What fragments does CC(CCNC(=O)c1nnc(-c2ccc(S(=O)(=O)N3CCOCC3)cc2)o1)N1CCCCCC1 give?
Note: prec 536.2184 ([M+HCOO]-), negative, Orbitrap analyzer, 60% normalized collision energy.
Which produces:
41.9979,"100"
44.9976,"72"
108.0210,"4"
119.0242,"9"
144.0317,"58"
147.0190,"6"
